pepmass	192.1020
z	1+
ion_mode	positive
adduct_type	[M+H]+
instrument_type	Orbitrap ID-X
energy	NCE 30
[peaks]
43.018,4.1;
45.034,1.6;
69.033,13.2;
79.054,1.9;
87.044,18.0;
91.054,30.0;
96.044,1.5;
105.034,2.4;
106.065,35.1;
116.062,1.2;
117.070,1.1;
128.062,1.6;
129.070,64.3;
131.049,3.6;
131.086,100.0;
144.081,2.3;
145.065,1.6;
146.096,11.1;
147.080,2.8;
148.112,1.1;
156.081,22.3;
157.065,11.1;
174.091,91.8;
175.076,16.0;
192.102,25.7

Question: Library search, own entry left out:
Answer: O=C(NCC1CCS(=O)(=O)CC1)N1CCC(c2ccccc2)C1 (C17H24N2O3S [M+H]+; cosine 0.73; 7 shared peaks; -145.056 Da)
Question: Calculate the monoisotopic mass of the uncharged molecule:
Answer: 191.0946
Question: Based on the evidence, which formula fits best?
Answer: C11H13NO2
Question: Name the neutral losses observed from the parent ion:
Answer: H2O (water) to 174.091
Question: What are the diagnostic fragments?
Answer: 91.054 = benzyl/tropylium
Question: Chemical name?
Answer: 2-phenylpyrrolidine-3-carboxylic acid
Question: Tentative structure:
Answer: O=C(O)C1CCNC1c1ccccc1
